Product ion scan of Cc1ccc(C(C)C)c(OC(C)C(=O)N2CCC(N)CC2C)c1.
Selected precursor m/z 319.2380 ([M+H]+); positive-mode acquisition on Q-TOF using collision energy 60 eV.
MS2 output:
- 149.0960;0.07 "C10H13O+"
- 133.0653;0.06 "C9H9O+"
- 121.0650;0.53 "C8H9O+"
- 117.0701;0.04 "C9H9+"
- 116.0621;0.07 "C9H8+"
- 115.0551;0.08 "C9H7+"
- 109.0652;0.09 "C7H9O+"
- 105.0699;1.00 "C8H9+"
- 103.0544;0.10 "C8H7+"
- 98.0964;0.08 "C6H12N+"
- 97.0884;0.14 "C6H11N+"
- 96.0808;0.23 "C6H10N+"
- 93.0698;0.06 "C7H9+"
- 91.0544;0.31 "C7H7+"
- 84.0809;0.06 "C5H10N+"
- 82.0649;0.42 "C5H8N+"
- 79.0544;0.18 "C6H7+"
- 77.0383;0.20 "C6H5+"
- 70.0649;0.08 "C4H8N+"
Collision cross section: 181.9
